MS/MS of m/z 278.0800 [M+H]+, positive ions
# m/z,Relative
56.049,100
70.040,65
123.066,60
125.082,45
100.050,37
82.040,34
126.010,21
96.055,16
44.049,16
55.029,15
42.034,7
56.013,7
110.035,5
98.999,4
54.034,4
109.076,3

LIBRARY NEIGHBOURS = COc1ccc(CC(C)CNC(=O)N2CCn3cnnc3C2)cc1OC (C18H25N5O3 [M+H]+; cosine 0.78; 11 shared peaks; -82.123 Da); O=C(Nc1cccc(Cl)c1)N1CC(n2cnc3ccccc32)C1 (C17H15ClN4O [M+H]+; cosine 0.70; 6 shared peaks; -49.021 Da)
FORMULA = C12H12ClN5O
PRECURSOR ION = C12H13ClN5O+
FRAGMENTS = 125.082 C5H9N4+; 123.066 C5H7N4+; 82.040 C3H4N3+; 70.040 C2H4N3+; 56.049 C3H6N+
SMILES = O=C(Nc1ccccc1Cl)N1CCn2cnnc2C1
INSTRUMENT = Orbitrap ID-X
COLLISION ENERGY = 60% (normalized)
